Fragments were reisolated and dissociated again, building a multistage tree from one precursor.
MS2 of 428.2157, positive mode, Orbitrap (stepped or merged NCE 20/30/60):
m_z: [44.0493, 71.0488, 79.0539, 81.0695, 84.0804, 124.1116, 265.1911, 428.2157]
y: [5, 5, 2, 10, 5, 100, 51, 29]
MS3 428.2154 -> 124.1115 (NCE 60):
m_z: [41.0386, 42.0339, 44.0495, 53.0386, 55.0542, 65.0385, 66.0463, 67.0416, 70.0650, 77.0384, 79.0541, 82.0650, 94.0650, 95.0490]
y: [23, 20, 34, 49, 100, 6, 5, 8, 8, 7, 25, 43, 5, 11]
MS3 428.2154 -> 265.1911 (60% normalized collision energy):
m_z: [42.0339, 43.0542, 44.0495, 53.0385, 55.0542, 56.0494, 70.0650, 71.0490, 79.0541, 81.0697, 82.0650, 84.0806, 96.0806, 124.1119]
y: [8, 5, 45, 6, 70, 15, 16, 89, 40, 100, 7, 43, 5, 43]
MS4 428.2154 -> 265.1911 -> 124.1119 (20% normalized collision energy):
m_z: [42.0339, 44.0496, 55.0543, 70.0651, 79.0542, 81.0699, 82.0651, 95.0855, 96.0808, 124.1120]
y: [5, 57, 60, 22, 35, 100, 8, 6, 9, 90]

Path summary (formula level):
C21H29F3N3O3+ -(C13H15F3N2O3)-> C8H14N+
C21H29F3N3O3+ -(C6H4F3NO)-> C15H25N2O2+ -(C7H11NO2)-> C8H14N+
1. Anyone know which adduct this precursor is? [M+H]+
2. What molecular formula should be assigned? C21H28F3N3O3
3. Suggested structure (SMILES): O=C(C1CCCO1)N1CCC(N2CCC(Oc3ccc(C(F)(F)F)cn3)CC2)CC1
4. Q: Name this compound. 1'-(oxolane-2-carbonyl)-4-{[5-(trifluoromethyl)pyridin-2-yl]oxy}-1,4'-bipiperidine
